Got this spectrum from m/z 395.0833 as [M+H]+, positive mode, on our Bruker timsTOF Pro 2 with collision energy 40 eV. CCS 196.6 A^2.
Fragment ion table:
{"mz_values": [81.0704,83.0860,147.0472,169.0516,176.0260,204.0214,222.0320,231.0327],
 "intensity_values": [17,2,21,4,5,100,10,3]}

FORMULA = C18H19ClN2O4S
SMILES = O=C(NCC1CCS(=O)(=O)CC1)c1cccc(Oc2ccc(Cl)cc2)n1
